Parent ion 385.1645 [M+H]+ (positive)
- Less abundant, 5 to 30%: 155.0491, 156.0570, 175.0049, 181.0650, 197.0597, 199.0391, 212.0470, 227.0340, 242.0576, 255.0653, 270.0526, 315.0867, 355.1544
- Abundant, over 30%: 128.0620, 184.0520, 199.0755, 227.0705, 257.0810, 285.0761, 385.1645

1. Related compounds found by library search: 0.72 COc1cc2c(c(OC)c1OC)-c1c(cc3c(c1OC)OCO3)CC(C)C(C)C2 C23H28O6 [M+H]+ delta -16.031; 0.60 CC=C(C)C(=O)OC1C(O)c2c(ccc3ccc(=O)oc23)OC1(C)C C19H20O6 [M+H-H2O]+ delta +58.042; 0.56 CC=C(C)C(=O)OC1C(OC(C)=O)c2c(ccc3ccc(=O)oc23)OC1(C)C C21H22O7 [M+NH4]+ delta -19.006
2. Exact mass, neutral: 384.1573
3. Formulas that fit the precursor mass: C22H24O6 (-0.2 ppm), C10H25ClN10O2S (+0.3 ppm), C18H21ClN8 (-1.4 ppm), C15H26F6O2S (+3.8 ppm); 48 CHNOPSFCl formulas within 5 ppm
4. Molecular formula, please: C22H24O6
5. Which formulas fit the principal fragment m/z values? 285.0761 C16H13O5+, 257.0810 C15H13O4+, 242.0576 C14H10O4+, 227.0705 C14H11O3+, 199.0755 C13H11O2+, 184.0520 C12H8O2+, 156.0570 C11H8O+, 128.0620 C10H8+
6. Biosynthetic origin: Shikimates and Phenylpropanoids / Lignans / Dibenzocyclooctadienes lignans
7. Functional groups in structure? methoxy, benzene ring
8. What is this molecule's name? Schizandrin C
9. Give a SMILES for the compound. COc1c2c(cc3c1-c1c(cc4c(c1OC)OCO4)CC(C)C(C)C3)OCO2
10. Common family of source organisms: Schisandraceae
11. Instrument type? Orbitrap ID-X, MSn scans merged into one pseudo-MS2
12. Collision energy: merged NCE 20/30/40/60
